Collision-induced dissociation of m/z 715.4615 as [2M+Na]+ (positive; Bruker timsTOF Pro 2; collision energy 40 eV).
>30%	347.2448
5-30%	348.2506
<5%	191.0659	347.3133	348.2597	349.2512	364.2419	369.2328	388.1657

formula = C19H30N4O2
precursor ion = C38H60N8NaO4+
